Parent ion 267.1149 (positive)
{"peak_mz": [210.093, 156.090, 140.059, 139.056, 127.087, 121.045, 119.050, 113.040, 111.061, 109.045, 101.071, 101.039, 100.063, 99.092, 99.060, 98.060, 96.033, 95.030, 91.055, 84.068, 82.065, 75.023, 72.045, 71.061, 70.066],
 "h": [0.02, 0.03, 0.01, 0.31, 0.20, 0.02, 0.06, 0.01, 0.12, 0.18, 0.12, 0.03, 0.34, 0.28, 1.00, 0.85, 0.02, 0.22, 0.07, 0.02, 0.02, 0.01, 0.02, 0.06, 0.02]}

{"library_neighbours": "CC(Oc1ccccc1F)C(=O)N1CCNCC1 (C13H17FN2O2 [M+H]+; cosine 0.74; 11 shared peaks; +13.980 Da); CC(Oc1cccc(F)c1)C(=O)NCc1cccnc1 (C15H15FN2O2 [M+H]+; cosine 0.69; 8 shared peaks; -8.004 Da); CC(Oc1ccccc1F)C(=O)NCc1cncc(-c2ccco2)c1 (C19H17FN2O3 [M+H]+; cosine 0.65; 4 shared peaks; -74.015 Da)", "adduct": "[M+H]+", "formula": "C13H15FN2O3", "fragments": "139.056 C8H8FO+; 99.060 C6H8F+; 98.060 C5H8NO+", "diagnostic_ions": "109.045 = fluorobenzyl", "rdbe": "7", "smiles": "CC(Oc1cccc(F)c1)C(=O)N1CCNC(=O)C1", "instrument": "Bruker timsTOF Pro 2", "collision_energy": "40 eV", "ccs": "162.2"}
